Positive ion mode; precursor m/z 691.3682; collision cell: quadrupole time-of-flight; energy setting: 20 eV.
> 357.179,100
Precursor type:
[2M+Na]+
Identify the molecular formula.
C18H26N2O4
Give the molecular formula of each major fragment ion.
357.179 C18H26N2NaO4+
